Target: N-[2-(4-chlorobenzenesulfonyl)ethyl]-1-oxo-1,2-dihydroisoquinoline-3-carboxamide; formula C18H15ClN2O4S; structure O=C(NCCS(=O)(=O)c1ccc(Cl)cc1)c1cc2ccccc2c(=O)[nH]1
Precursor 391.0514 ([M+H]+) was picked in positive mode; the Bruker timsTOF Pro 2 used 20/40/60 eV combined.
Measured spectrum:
89.039	25
111.000	5	C6H4Cl+
117.034	6
144.045	100	C9H6NO+
172.040	35	C10H6NO2+
174.962	3	C6H4ClO2S+
373.041	4	C18H14ClN2O3S+
391.051	29	C18H16ClN2O4S+
Ion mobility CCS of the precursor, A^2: 192.7
